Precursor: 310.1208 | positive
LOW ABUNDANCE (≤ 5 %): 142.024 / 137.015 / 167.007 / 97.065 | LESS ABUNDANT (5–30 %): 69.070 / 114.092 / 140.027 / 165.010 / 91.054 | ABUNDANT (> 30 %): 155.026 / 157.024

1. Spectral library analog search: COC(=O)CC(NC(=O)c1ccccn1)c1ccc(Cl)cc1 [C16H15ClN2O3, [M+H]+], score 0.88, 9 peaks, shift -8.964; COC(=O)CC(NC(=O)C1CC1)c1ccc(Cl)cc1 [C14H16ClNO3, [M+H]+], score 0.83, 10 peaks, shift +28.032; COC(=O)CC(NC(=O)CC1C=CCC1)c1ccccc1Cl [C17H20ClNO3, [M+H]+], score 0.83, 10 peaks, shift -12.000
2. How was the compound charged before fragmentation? [M+H]+
3. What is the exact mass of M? 309.1132
4. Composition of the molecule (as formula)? C16H20ClNO3
5. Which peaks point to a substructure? 91.054 = benzyl/tropylium
6. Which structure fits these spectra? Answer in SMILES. COC(=O)CC(NC(=O)C1CCCC1)c1ccc(Cl)cc1
7. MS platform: Bruker timsTOF Pro 2
8. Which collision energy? 40 eV
9. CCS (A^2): 174.3
